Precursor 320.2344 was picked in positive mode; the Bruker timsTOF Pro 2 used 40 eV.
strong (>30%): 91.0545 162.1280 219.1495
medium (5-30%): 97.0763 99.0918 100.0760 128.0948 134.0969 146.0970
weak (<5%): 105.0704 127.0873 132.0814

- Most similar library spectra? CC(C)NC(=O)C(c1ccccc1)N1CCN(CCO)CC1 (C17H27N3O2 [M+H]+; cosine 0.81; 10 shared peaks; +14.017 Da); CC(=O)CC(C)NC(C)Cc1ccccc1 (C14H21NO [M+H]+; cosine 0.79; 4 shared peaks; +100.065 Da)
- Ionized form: [M+H]+
- Formula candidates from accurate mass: C16H34NO3P (-1.6 ppm), C18H29N3O2 (+3.6 ppm), C15H33N3O2S (-7.0 ppm), C13H27F2N7 (-7.8 ppm), C11H26FN9O (+8.4 ppm); 10 CHNOPSFCl formulas within 10 ppm
- Top-ranked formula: C18H29N3O2
- Any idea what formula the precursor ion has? C18H30N3O2+
- Identify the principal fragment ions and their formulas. 219.1495 C13H19N2O+; 162.1280 C11H16N+; 146.0970 C10H12N+; 134.0969 C9H12N+; 128.0948 C6H12N2O+; 100.0760 C5H10NO+; 99.0918 C5H11N2+; 91.0545 C7H7+
- Connectivity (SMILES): CCN(CC)C(=O)C(c1ccccc1)N1CCN(CCO)CC1
